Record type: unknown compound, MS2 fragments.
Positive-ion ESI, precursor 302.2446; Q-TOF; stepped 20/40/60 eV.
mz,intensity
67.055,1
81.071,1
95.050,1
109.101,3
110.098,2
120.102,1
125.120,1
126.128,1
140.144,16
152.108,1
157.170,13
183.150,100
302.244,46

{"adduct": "[M+H]+", "formula": "C15H31N3O3", "rdbe": "2", "smiles": "COCCC(CO)NC(=O)NCC1N(C)CCCC1(C)C"}
